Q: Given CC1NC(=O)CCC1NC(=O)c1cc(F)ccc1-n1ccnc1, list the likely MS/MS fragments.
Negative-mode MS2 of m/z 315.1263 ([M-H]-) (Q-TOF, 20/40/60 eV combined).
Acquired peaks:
1) 90.0346=31
2) 110.0413=565 "C6H5FN-"
3) 134.0410=82 "C8H5FN-"
4) 153.0669=79 "C7H9N2O2-"
5) 161.0523=999 "C9H6FN2-"
6) 315.1266=478 "C16H16FN4O2-"
